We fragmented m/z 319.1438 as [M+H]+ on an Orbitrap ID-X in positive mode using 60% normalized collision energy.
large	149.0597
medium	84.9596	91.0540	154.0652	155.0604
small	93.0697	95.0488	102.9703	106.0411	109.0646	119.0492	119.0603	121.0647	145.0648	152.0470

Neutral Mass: 318.1368
Precursor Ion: C20H19N2O2+
Fragments: 154.0652 C11H8N+, 149.0597 C9H9O2+, 109.0646 C7H9O+, 106.0411 C7H6O+, 91.0540 C7H7+
Diagnostic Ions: 91.0540 = benzyl/tropylium
Formula: C20H18N2O2
Rdbe: 13
Groups: amide, methoxy, benzene ring
Smiles: c1c(C)ccc(C(=O)NN=Cc2cccc3ccccc23)c1OC
Name: 2-methoxy-4-methyl-N'-(1-naphthylmethylene)benzohydrazide
